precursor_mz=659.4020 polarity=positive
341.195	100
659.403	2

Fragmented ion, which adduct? [2M+Na]+. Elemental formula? C17H26N4O2. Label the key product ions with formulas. 341.195 C17H26N4NaO2+. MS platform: Bruker timsTOF Pro 2. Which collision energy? 20 eV. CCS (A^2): 251.3.
